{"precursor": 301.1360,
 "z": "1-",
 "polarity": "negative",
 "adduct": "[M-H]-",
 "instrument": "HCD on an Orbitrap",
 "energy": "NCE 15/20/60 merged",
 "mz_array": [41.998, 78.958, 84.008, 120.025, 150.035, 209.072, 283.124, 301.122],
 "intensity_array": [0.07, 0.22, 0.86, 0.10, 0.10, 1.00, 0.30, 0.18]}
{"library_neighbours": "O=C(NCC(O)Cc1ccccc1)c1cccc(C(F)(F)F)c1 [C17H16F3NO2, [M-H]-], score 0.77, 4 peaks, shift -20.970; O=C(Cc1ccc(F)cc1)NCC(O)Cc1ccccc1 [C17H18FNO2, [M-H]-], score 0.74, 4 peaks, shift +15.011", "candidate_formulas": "C17H19FN2O2 (+0.7 ppm), C10H19FN8S (-1.5 ppm), C9H23FN4O4S (+2.9 ppm), C14H20F2N2O3 (-3.1 ppm), C15H24FO3P (-4.7 ppm); 15 CHNOPSFCl formulas within 5 ppm", "formula": "C17H19FN2O2", "fragments": "283.124 C17H16FN2O-; 84.008 C3H2NO2-; 41.998 CNO-", "neutral_losses": "H2O (water) to 283.124", "smiles": "O=C(NCc1ccc(F)cc1)NCC(O)Cc1ccccc1"}
